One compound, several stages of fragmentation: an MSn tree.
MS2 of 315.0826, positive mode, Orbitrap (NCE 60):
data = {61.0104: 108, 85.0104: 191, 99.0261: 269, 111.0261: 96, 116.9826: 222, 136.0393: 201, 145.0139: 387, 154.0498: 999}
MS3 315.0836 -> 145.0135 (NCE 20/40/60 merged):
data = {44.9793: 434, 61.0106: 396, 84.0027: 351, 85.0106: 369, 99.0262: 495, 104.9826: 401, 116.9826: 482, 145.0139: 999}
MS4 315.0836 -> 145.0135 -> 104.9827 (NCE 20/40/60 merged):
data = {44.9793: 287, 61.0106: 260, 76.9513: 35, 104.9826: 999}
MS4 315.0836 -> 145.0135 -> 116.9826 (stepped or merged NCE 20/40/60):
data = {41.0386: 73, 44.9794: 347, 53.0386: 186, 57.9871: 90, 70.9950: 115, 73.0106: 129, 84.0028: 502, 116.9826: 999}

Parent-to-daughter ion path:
C13H19N2O3S2+ -(C7H10N2O3)-> C6H9S2+ -(C3H4)-> C3H5S2+
C13H19N2O3S2+ -(C7H10N2O3)-> C6H9S2+ -(C2H4)-> C4H5S2+
{"adduct": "[M+H]+", "formula": "C13H18N2O3S2", "smiles": "Cn1cccc(C(=O)NCC2(O)CSCCSC2)c1=O"}
